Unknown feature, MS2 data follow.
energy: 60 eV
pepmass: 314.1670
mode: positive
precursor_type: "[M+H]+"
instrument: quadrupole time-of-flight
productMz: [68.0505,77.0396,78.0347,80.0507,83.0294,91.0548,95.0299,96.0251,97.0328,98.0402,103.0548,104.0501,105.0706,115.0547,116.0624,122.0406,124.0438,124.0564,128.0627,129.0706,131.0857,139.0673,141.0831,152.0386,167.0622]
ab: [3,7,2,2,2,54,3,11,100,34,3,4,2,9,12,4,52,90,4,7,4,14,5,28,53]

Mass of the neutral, [M+H]+ basis: 314.1670 - 1.0073 = 313.1597 Da
Taking C18H20FN3O from the 27 candidates at 10 ppm (+2.2 ppm error, RDBE 10).
Given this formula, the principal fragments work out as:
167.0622 C8H8FN2O+, loss of C10H13N
152.0386 C7H5FN2O+, loss of C11H16N
124.0564 C7H7FN+, loss of C11H14N2O
124.0438 C6H5FN2+, loss of C12H16NO
98.0402 C5H5FN+, loss of C13H16N2O
97.0328 C5H4FN+, loss of C13H17N2O
91.0548 C7H7+, loss of C11H14FN3O; benzyl/tropylium
Pieces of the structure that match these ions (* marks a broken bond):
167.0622 *C(=O)NC(C)c1cncc(F)c1
152.0386 *C(=O)NC(*)c1cncc(F)c1
124.0564 *C(C)c1cncc(F)c1
124.0438 *NC(*)c1cncc(F)c1
Conclusion: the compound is CC(NC(=O)NCC1CC1c1ccccc1)c1cncc(F)c1, formula C18H20FN3O.
